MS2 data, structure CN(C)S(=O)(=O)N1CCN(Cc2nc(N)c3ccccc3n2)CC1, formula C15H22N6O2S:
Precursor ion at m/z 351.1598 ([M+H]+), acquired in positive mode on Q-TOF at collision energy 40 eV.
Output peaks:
large (30-100%): 159.079	172.087 [C10H10N3+]	199.098 [C11H11N4+] | medium (5-30%): 97.077 [C5H9N2+]	146.072 [C8H8N3+]	158.072 [C9H8N3+]	160.087 [C9H10N3+]	182.072 [C11H8N3+]	185.083 [C10H9N4+]	187.098 [C10H11N4+]	213.114 [C12H13N4+]	227.117	242.140 [C13H16N5+] | small (0-5%): 83.061 [C4H7N2+]	84.069 [C4H8N2+]	129.045 [C8H5N2+]	184.086	206.096	226.110 [C12H12N5+]	306.103 [C13H16N5O2S+]
